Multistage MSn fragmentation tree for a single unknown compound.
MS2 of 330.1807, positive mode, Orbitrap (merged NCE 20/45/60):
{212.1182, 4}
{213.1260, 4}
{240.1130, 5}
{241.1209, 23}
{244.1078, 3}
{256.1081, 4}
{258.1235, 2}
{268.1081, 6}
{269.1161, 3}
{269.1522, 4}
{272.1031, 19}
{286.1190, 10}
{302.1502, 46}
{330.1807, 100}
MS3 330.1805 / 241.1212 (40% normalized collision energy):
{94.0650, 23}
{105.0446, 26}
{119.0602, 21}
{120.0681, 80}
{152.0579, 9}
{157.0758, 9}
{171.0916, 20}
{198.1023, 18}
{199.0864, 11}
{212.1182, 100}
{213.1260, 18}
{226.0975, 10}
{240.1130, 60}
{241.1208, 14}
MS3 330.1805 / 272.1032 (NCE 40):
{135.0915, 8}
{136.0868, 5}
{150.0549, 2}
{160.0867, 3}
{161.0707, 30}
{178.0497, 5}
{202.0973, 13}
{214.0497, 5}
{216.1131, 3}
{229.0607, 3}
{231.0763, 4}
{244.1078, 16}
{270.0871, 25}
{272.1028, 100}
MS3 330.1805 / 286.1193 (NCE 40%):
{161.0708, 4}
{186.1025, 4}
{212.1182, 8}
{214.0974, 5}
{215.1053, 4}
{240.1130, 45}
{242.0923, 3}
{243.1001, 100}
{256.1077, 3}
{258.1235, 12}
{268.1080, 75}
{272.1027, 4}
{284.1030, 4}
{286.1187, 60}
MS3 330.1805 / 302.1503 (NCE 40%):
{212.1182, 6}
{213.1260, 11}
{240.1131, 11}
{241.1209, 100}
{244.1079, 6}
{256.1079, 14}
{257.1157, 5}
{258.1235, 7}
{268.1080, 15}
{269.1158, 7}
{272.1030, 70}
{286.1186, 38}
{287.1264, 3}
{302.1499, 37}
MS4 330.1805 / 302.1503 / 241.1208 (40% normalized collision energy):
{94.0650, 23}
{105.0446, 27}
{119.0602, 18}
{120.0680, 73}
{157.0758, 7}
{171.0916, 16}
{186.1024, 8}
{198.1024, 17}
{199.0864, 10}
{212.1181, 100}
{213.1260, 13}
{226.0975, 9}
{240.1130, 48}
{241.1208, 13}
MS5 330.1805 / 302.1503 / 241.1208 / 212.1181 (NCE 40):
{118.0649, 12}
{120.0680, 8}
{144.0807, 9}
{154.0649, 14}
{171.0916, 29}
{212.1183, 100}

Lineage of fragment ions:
C18H24N3O3+, minus C4H10 gives C14H14N3O3+
C18H24N3O3+, minus C3H8 gives C15H16N3O3+
C18H24N3O3+, minus C2H4 gives C16H20N3O3+, minus C2H5O2 gives C14H15N3O+, minus CHO gives C13H14N3+
Anyone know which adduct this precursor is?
[M+H]+
Provide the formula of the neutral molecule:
C18H23N3O3
What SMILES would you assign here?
C1(c2cc(Nc3cc(OC)c(OC)c(OC)c3)nc(C)n2)CCC1
